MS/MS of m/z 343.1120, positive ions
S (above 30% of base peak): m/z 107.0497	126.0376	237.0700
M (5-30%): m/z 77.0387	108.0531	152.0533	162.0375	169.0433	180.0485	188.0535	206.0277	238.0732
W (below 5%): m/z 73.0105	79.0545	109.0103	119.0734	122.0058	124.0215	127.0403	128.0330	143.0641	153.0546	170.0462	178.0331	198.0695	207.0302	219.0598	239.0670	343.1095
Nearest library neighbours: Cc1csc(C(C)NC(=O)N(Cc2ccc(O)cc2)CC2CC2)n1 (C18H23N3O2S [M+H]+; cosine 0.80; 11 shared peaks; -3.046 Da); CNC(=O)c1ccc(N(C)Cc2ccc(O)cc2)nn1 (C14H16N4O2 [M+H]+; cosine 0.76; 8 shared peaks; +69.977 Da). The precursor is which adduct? [M+H]+. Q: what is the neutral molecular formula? C18H18N2O3S. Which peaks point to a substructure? 107.0497 = hydroxybenzyl; 77.0387 = phenyl. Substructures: amide; lactam; phenol; thioether; benzene ring. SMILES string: CC1Sc2ccc(C(=O)N(C)Cc3ccc(O)cc3)cc2NC1=O. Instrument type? Bruker timsTOF Pro 2. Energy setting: 20/40/60 eV combined. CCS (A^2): 186.6.
